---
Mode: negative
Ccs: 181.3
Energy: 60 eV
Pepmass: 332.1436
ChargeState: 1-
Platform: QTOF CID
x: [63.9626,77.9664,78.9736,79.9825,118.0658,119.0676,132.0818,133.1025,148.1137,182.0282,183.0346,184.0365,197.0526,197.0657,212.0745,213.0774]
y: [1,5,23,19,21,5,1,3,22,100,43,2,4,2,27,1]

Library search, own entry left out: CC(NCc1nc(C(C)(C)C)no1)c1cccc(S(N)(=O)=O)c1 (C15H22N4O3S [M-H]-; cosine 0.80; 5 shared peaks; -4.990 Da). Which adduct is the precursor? [M-H]-. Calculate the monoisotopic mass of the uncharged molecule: 333.1511. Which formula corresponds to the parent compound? C17H23N3O2S. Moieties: sulfonamide, benzene ring. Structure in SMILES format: CCC(C)c1ccc(S(=O)(=O)NC(C)c2nccnc2C)cc1. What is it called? 4-(butan-2-yl)-N-[(1R)-1-(3-methylpyrazin-2-yl)ethyl]benzene-1-sulfonamide.
